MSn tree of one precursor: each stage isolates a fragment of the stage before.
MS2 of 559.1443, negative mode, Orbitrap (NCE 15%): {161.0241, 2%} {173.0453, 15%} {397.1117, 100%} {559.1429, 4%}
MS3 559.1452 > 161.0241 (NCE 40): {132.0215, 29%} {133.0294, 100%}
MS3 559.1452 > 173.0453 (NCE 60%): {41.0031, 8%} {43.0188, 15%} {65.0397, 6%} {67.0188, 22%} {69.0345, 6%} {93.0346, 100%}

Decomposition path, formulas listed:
C27H27O13- -(C18H22O10)-> C9H5O3-
C27H27O13- -(C20H18O8)-> C7H9O5-
Ion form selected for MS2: [M-H]-
From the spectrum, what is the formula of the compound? C27H28O13
Biosynthetic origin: Shikimates and Phenylpropanoids; Phenylpropanoids (C6-C3)
Structure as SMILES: COc1cc(C=CC(=O)OC2C(O)CC(O)(C(=O)O)CC2OC(=O)C=Cc2ccc(O)c(O)c2)cc(OC)c1O
Proper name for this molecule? 5-O-caffeoyl-4-O-sinapoylquinic acid
Natural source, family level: Rubiaceae
